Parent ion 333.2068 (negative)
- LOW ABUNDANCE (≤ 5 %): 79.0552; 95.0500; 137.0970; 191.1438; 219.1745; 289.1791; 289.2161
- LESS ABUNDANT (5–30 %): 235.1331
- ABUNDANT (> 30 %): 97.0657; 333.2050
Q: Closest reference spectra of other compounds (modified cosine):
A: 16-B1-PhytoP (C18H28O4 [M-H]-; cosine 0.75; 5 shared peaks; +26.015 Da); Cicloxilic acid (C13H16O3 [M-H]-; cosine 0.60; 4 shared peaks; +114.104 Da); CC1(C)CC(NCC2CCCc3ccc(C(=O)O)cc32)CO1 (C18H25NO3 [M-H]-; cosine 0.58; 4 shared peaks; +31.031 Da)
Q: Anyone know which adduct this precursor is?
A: [M-H]-
Q: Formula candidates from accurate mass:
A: C20H30O4 (-1.0 ppm), C14H31N4O3P (+2.1 ppm), C17H31FO5 (-4.4 ppm); 11 CHNOPSFCl formulas within 5 ppm
Q: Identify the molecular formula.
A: C20H30O4
Q: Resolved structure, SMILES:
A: C=CC1(C)CC(O)C2(CCC3C(C)(C(=O)O)CCCC3(C)C2=O)C1
Q: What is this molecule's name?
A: challenge-153
Q: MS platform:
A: Orbitrap ID-X
Q: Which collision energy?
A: merged NCE 20/45/60
